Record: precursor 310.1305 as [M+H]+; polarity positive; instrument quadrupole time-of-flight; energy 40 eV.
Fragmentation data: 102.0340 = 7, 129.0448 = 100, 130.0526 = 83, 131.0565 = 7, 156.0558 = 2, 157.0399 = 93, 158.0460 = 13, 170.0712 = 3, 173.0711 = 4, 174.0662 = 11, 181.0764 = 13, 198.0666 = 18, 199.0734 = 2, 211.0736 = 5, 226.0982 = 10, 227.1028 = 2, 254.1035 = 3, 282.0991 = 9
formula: C16H15N5O2
smiles: Cc1nc(C2(NC(=O)c3ccnc4ccncc34)CCC2)no1
